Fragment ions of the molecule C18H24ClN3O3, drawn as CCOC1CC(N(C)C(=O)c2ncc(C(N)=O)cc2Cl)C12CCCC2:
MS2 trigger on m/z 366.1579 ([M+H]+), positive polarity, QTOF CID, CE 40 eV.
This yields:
INTENSE (> 30 %) at m/z 79.0543 [C6H7+].
MODERATE (5–30 %) at m/z 77.0386 [C6H5+], 91.0545 [C7H7+], 107.0858 [C8H11+], 155.0010 [C6H4ClN2O+], 182.9956 [C7H4ClN2O2+], 196.0278 [C8H7ClN3O+], 226.0376 [C9H9ClN3O2+].
CCS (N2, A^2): 186.2
